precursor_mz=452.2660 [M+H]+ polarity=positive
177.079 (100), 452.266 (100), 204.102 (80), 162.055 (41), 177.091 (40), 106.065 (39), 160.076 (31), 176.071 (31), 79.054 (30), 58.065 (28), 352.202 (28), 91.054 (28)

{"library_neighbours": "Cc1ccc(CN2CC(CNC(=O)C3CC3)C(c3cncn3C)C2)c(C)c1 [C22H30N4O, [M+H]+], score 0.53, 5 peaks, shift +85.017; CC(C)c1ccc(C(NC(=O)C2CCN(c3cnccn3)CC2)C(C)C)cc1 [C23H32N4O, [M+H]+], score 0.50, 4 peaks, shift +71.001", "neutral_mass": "451.2583", "candidate_formulas": "C25H33N5O3 (+0.9 ppm), C20H36F3N5OS (-1.2 ppm), C19H39Cl2N7O (-1.3 ppm), C21H41NO7S (-3.7 ppm), C17H37F4N5O2S (-3.7 ppm); 38 CHNOPSFCl formulas within 5 ppm", "formula": "C25H33N5O3", "diagnostic_ions": "91.054 = benzyl/tropylium", "smiles": "CNC(=O)N1N=C(c2ccc(N3CCN(C)CC3)cc2)c2cc(OC)c(OC)cc2CC1C", "name": "(rac)-BAY1238097", "instrument": "Orbitrap ID-X, MSn scans merged into one pseudo-MS2", "collision_energy": "NCE 20/40/45/60 merged"}
